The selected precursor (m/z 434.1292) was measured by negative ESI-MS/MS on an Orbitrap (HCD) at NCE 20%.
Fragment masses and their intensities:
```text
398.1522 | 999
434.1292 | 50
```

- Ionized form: [M+Cl]-
- Elemental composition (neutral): C21H22FN3O4
- Which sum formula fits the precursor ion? C21H22ClFN3O4-
- Which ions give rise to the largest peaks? 398.1522 C21H21FN3O4-
- What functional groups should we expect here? amide; benzene ring; aryl fluoride
- Molecular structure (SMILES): Fc1ccc(C(=O)Nc2cccc(C(=O)NCC3(C(N)=O)CCOCC3)c2)cc1
